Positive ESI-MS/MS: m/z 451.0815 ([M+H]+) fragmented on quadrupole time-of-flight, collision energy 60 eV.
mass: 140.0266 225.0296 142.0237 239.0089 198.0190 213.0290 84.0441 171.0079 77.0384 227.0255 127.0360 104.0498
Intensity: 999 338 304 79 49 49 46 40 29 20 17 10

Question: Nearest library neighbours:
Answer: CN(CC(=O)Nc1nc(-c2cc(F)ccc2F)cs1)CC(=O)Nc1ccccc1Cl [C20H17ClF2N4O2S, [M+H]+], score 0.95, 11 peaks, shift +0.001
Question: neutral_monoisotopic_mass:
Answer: 450.0729
Question: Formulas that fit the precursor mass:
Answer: C12H15F5N6O5S (-0.6 ppm), C20H17ClF2N4O2S (+3.0 ppm), C17H21ClF5O4P (-9.8 ppm); 392 CHNOPSFCl formulas within 10 ppm
Question: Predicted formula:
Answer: C20H17ClF2N4O2S
Question: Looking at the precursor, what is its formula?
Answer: C20H18ClF2N4O2S+
Question: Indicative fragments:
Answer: 77.0384 = phenyl
Question: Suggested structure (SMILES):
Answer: CN(CC(=O)Nc1nc(-c2ccc(F)c(F)c2)cs1)CC(=O)Nc1ccccc1Cl
Question: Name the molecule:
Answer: 2-({[(2-chlorophenyl)carbamoyl]methyl}(methyl)amino)-N-[4-(3,4-difluorophenyl)-1,3-thiazol-2-yl]acetamide
